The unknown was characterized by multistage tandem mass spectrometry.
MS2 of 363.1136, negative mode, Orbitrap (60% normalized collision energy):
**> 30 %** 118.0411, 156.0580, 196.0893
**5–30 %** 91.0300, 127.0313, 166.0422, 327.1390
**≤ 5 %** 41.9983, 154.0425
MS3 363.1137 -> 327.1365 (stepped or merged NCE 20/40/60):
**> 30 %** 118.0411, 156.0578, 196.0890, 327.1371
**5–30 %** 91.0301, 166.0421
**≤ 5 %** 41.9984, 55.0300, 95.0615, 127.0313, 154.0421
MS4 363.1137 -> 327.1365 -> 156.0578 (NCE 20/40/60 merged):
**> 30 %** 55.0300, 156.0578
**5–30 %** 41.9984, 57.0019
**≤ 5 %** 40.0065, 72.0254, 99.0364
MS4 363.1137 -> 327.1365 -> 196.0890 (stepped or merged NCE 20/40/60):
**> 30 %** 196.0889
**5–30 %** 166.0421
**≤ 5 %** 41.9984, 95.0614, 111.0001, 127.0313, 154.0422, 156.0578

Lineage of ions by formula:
C16H17ClFN6O- -(ClH)-> C16H16FN6O- -(C10H9N3)-> C6H7FN3O-
C16H17ClFN6O- -(ClH)-> C16H16FN6O- -(C7H5N3)-> C9H11FN3O-
{"adduct": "[M+Cl]-", "formula": "C16H17FN6O", "smiles": "Cc1nc(N(C)CC2CN(c3ccc(C#N)cn3)C2)[nH]c(=O)c1F"}
